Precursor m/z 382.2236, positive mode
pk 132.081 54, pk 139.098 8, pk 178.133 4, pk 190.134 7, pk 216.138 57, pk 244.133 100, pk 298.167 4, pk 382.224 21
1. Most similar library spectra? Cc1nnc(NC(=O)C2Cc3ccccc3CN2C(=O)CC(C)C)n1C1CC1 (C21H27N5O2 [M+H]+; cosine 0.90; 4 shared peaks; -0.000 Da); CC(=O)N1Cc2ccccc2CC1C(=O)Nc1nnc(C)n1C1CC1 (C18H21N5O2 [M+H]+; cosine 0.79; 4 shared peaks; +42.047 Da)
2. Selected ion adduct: [M+H]+
3. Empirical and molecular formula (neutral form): C21H27N5O2
4. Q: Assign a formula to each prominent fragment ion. 298.167 C16H20N5O+; 244.133 C15H18NO2+; 216.138 C14H18NO+; 139.098 C6H11N4+; 132.081 C9H10N+
5. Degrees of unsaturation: 11
6. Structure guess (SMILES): Cc1nnc2n1CCN(C(=O)C1Cc3ccccc3CN1C(=O)CC(C)C)C2
7. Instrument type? Orbitrap ID-X
8. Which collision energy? NCE 20
